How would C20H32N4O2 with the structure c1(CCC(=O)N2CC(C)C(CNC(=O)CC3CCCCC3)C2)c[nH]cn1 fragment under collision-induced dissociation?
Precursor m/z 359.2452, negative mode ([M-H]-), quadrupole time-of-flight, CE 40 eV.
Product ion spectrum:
MAJOR [30-100%]: 237.197 [C14H25N2O-]	121.041 [C6H5N2O-]
MODERATE [5-30%]: 235.156 [C12H19N4O-]	140.109 [C8H14NO-]	359.246 [C20H31N4O2-]	138.067 [C6H8N3O-]	279.210 [C16H27N2O2-]
MINOR [0-5%]: 235.180 [C14H23N2O-]	120.056 [C6H6N3-]	67.030 [C3H3N2-]
Ion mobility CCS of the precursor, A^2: 190.1
